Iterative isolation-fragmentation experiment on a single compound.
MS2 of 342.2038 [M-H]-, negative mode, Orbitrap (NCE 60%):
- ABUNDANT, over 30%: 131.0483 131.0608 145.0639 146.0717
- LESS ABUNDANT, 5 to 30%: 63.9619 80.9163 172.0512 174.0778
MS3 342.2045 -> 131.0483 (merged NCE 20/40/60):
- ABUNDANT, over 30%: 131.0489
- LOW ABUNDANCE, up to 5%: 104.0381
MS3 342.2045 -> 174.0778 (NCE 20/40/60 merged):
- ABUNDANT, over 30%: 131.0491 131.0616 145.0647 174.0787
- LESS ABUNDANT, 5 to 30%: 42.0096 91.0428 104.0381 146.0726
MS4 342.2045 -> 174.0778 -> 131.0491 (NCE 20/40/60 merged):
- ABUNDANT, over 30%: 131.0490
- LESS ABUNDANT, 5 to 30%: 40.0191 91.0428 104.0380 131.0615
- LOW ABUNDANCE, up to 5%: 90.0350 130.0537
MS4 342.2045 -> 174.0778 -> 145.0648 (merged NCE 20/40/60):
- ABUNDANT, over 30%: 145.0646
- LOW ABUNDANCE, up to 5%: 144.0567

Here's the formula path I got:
C17H24N7O- -(C9H16N2O)-> C8H8N5- -(CH3N2)-> C7H5N3-
C17H24N7O- -(C9H16N2O)-> C8H8N5- -(HN2)-> C8H7N3-
{"formula": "C17H25N7O", "smiles": "Cc1nnnn1-c1cccc(NC(=O)NCCN2CCC(C)CC2)c1"}
